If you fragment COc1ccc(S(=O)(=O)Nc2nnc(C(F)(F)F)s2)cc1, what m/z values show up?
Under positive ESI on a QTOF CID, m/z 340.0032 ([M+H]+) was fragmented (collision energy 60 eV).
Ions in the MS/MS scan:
{63.0227  3% = C5H3+; 64.0308  2%; 77.0391  100% = C6H5+; 79.0547  5% = C6H7+; 92.0265  66%; 95.0495  7% = C6H7O+; 107.0504  8%; 123.0445  18%}
